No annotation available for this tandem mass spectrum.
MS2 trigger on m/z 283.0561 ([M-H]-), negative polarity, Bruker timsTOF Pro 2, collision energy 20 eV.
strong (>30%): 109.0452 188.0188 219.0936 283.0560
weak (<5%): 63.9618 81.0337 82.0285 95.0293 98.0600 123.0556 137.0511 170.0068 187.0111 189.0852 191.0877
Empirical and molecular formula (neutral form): C12H13FN2O3S
Which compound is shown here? N-[(3-fluorophenyl)methyl]-1-(4-methyl-1,2-oxazol-3-yl)methanesulfonamide
Top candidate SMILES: o1cc(C)c(CS(=O)(=O)NCc2cccc(F)c2)n1
